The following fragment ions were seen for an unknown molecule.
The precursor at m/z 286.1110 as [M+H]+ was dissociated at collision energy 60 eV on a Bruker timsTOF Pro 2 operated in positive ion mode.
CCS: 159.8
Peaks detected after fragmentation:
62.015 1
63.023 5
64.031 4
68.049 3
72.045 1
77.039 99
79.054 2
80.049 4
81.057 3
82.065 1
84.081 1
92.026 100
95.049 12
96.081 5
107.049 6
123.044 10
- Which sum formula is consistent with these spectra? C13H19NO4S
- Write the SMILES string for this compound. COc1ccc(S(=O)(=O)N2CC(C)C(CO)C2)cc1
